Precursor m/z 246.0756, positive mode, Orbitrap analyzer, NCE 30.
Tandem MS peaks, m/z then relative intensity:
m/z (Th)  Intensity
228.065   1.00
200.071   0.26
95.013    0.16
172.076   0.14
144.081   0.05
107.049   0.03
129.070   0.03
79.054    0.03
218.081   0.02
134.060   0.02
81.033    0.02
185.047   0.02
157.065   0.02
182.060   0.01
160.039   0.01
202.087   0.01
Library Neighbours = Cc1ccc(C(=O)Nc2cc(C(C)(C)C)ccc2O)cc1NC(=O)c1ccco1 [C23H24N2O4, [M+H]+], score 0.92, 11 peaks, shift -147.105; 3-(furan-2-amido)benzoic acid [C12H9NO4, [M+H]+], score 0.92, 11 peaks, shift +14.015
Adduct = [M+H]+
Candidate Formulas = C13H11NO4 (-2.0 ppm), C7H12N5O3P (+2.2 ppm), C8H11F4NO3 (+3.3 ppm); 7 CHNOPSFCl formulas within 5 ppm
Formula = C13H11NO4
Precursor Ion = C13H12NO4+
Smiles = c1cc(C)c(NC(=O)c2ccco2)cc1C(=O)O
